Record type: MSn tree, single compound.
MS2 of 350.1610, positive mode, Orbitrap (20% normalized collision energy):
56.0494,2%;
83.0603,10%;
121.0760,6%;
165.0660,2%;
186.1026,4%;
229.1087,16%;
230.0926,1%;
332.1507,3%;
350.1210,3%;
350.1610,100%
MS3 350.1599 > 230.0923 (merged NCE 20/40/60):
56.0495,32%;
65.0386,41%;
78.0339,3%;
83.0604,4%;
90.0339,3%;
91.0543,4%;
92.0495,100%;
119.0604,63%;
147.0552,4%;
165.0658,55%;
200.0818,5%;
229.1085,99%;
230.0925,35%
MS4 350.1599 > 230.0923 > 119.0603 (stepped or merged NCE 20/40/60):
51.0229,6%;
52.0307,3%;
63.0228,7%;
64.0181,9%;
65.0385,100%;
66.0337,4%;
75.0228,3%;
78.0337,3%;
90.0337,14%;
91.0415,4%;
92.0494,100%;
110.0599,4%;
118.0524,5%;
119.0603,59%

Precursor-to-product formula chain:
C19H20N5O2+ -(C7H8N2)-> C12H12N3O2+ -(C5H5NO2)-> C7H7N2+
Which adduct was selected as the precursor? [M+H]+. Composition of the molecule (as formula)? C19H19N5O2. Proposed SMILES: Cc1c(NC(=O)c2cc3c(nn2)CCC3)c(=O)n(-c2ccccc2)n1C.
